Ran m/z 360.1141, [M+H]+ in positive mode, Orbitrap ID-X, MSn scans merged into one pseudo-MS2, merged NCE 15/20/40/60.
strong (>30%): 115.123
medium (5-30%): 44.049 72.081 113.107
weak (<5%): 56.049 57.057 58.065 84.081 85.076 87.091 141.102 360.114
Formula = C15H22ClN3O3S
Fragments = 115.123 C6H15N2+; 113.107 C6H13N2+; 87.091 C4H11N2+; 72.081 C4H10N+; 44.049 C2H6N+
Smiles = CCN1CCN(C(=O)NCCS(=O)(=O)c2ccc(Cl)cc2)CC1
